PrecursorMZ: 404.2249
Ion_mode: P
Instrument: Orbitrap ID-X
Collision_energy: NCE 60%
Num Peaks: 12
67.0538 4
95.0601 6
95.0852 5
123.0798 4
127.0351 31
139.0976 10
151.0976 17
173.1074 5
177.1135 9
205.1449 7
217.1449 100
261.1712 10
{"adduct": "[M+H]+", "candidate_formulas": "C13H31F2N7O3S (-0.2 ppm), C21H27F2N5O (-1.8 ppm), C14H33N3O10 (+2.6 ppm), C16H30FN7O2S (+2.6 ppm); 31 CHNOPSFCl formulas within 5 ppm", "formula": "C21H27F2N5O", "fragments": "261.1712 C14H21N4O+, 217.1449 C12H17N4+, 151.0976 C7H11N4+, 139.0976 C6H11N4+, 127.0351 C7H5F2+", "rdbe": "10", "smiles": "CCNc1cc(N2CCCC(CCC(=O)NCc3cc(F)cc(F)c3)C2)ncn1"}
